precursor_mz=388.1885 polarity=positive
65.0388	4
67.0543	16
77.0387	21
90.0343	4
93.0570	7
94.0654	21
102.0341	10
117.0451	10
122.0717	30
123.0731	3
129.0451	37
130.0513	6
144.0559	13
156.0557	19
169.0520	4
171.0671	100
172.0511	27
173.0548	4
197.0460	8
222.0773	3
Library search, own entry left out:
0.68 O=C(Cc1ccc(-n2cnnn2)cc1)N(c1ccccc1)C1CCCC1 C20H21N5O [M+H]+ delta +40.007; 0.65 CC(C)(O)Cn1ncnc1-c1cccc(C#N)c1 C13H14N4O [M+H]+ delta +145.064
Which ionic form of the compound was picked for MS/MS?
[M+H]+
What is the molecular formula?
C21H21N7O
Report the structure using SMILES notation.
c1cnc2cc(-c3noc(C4CCc5nnn(C6CCCC6)c5C4)n3)ccc2n1
MS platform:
Bruker timsTOF Pro 2
Which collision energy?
60 eV
Collision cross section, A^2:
195.8
